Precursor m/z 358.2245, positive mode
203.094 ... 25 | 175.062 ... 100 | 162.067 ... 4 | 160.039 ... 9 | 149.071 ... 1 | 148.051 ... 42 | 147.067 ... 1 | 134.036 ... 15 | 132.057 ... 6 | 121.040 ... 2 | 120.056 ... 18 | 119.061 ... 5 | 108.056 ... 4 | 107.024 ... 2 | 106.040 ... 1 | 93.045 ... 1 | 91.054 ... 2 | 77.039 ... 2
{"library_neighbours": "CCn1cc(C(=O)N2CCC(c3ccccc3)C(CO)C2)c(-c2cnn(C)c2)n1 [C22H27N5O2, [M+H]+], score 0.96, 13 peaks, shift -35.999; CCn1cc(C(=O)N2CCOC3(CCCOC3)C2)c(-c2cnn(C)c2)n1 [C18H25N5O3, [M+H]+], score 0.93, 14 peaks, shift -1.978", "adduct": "[M+H]+", "formula": "C19H27N5O2", "fragments": "203.094 C10H11N4O+, 175.062 C8H7N4O+, 148.051 C7H6N3O+, 134.036 C6H4N3O+, 120.056 C6H6N3+", "smiles": "CCOC1CC2(CCN(C(=O)c3cn(CC)nc3-c3cnn(C)c3)C2)C1", "instrument": "Bruker timsTOF Pro 2", "collision_energy": "60 eV", "ccs": "194.9"}
